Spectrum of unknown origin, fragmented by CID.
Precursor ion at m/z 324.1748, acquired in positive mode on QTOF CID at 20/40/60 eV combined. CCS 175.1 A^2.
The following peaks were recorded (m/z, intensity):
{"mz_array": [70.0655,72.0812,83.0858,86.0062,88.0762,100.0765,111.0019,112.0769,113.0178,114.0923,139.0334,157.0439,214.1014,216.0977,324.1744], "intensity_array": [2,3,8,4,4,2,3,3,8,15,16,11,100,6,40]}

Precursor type [M+H]+; M(neutral) = 324.1748 - 1.0073 = 323.1675 Da.
Of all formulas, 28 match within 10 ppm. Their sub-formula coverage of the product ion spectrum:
C13H26FN3O3S -1.1 ppm, 90%
C16H25N3O2S +2.4 ppm, 100%
C14H27FNO4P +4.2 ppm, 90%
C9H22FN9OS +7.2 ppm, 100%
C11H23F2N7S -8.8 ppm, 80%
Rather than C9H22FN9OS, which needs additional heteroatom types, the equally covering C16H25N3O2S is selected (+2.4 ppm, RDBE 6).
With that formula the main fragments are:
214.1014 C9H16N3OS+, loss of C7H10O
157.0439 C6H9N2OS+, loss of C10H17NO
139.0334 C6H7N2S+, loss of C10H19NO2
114.0923 C6H12NO+, loss of C10H14N2OS
113.0178 C4H5N2S+, loss of C12H21NO2
Candidate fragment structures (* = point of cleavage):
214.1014 *N(CC1CN(C)CCO1)c1nccs1
157.0439 *CC(=O)N(C*)c1nccs1
114.0923 *CC1CN(C)CCO1
113.0178 *CN(*)c1nccs1
Here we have 2-cyclopentyl-N-[(4-methylmorpholin-2-yl)methyl]-N-(1,3-thiazol-2-yl)acetamide, C16H25N3O2S, whose SMILES is CN1CCOC(CN(C(=O)CC2CCCC2)c2nccs2)C1.
